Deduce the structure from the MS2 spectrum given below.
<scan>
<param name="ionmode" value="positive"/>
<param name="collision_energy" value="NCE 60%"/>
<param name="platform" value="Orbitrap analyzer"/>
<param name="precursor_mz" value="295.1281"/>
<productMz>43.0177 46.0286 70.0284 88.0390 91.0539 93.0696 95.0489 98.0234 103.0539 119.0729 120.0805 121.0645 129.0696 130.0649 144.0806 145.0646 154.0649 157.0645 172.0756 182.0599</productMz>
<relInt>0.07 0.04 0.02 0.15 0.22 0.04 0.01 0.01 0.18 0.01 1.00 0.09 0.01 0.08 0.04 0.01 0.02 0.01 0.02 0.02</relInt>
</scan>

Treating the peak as [M+H]+ leaves a neutral of 295.1281 - 1.0073 = 294.1208 Da.
13 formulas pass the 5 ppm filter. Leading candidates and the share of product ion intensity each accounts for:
C8H19N6O4P +1.0 ppm, 91%
C12H20F2N2O2S -1.8 ppm, 81%
C15H19FN2OS +2.1 ppm, 91%
C14H18N2O5 -2.5 ppm, 98%
Best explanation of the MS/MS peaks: C14H18N2O5 (-2.5 ppm, RDBE 7).
MS2 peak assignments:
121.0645 C8H9O+, loss of C6H10N2O4
120.0805 C8H10N+, loss of C6H9NO5; phenylalanine immonium
103.0539 C8H7+, loss of C6H12N2O5
91.0539 C7H7+, loss of C7H12N2O5; benzyl/tropylium
88.0390 C3H6NO2+, loss of C11H13NO3
Structural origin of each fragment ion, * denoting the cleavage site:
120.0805 *NC(*)Cc1ccccc1
103.0539 *C(*)Cc1ccccc1
91.0539 *Cc1ccccc1
88.0390 *C(N)CC(=O)O
Spectrum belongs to aspartame (C14H18N2O5); structure given as COC(=O)C(Cc1ccccc1)NC(=O)C(N)CC(=O)O.
